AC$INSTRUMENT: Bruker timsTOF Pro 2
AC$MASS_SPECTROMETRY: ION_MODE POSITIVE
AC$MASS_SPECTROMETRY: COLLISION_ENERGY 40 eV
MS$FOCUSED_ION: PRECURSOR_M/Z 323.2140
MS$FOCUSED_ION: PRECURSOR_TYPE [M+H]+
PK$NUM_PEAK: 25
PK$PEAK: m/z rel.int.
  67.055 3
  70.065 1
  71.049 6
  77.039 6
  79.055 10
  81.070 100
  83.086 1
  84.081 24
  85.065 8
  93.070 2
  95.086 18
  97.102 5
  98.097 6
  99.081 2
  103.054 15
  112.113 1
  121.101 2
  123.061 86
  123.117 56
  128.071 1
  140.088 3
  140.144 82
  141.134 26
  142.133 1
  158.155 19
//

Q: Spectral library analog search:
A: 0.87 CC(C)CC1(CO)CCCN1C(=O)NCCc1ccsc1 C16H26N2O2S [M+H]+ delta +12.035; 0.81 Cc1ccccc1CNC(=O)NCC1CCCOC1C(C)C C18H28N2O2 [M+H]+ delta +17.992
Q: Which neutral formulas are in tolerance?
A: C18H27FN2O2 (+3.3 ppm), C21H26N2O (+6.9 ppm), C11H24F2N8O (+8.1 ppm), C23H27F (-9.2 ppm), C17H35ClOS (-9.3 ppm); 18 CHNOPSFCl formulas within 10 ppm
Q: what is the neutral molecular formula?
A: C18H27FN2O2
Q: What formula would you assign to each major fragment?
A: 140.144 C9H18N+, 123.117 C9H15+, 123.061 C8H8F+, 84.081 C5H10N+, 81.070 C6H9+
Q: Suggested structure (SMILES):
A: CC(C)CC1(CO)CCCN1C(=O)NCCc1ccc(F)cc1
